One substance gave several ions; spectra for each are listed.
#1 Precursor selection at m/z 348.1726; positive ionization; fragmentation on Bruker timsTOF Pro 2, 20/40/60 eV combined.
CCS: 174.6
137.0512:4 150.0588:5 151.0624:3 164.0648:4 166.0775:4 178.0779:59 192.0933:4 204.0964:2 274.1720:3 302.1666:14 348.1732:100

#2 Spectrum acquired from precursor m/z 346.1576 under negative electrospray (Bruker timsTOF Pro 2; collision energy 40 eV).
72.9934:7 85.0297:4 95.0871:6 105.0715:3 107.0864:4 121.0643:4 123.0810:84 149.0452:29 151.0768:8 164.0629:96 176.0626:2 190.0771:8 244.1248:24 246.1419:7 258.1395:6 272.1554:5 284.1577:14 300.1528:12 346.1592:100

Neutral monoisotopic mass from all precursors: 347.1653 from 348.1726 as [M+H]+, 347.1649 from 346.1576 as [M-H]-.
- Chemical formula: C18H22FN3O3
- Which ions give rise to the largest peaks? from the [M-H]- precursor, 300.1528 C17H19FN3O-, 284.1577 C17H19FN3-, 244.1248 C14H15FN3-, 164.0629 C8H7FN3-, 123.0810 C8H11O-
- 2D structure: Cn1c(N2CCC(C3CCC(C(=O)O)O3)CC2)nc2c(F)cccc21
